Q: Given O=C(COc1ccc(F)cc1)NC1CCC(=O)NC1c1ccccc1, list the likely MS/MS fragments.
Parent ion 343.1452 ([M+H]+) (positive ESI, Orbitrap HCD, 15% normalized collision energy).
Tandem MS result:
125.0397	10	C7H6FO+
173.1076	6	C11H13N2+
174.0914	100	C11H12NO+
186.0915	8	C12H12NO+
298.1241	17	C18H17FNO2+
326.1190	4	C19H17FNO3+
343.1448	14	C19H20FN2O3+
